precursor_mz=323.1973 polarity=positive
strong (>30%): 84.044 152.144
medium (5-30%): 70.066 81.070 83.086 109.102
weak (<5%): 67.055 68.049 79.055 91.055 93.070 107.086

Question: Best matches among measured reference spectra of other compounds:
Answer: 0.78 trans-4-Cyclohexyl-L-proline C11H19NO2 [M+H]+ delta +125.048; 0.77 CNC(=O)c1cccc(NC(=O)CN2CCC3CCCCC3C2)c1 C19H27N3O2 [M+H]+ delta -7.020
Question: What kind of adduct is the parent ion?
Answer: [M+H]+
Question: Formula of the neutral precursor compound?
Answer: C17H26N2O4
Question: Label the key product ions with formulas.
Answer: 152.144 C10H18N+; 109.102 C8H13+; 84.044 C4H6NO+; 83.086 C6H11+; 81.070 C6H9+
Question: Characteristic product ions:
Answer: 70.066 = pyrrolinium (proline/pyrrolidine immonium)
Question: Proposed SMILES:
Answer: COC(=O)C1CC(C2CCCCC2)CN1C(=O)C1CCC(=O)N1
Question: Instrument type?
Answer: Bruker timsTOF Pro 2
Question: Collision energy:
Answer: 60 eV
Question: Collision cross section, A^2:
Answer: 183.4
